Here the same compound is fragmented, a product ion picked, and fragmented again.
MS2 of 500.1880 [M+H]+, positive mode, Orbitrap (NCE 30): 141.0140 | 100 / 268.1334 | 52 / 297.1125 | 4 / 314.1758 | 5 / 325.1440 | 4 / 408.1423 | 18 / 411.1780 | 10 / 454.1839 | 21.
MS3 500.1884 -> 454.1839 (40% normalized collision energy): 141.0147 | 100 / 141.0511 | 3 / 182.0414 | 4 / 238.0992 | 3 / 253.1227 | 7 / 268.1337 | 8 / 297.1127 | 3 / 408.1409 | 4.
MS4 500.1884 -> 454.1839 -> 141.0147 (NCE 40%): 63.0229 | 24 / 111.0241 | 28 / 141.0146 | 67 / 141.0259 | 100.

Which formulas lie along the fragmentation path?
C27H28F2NO6+ -(CH2O2)-> C26H26F2NO4+ -(C19H23NO3)-> C7H3F2O+
- From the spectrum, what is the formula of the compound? C27H27F2NO6
- To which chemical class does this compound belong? Organic acids and derivatives > Carboxylic acids and derivatives > Amino acids, peptides, and analogues
- Structure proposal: CCOCc1cc(OC)c(-c2ccc(CC(NC(=O)c3c(F)cccc3F)C(=O)O)cc2)c(OC)c1
- Identify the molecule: Firategrast
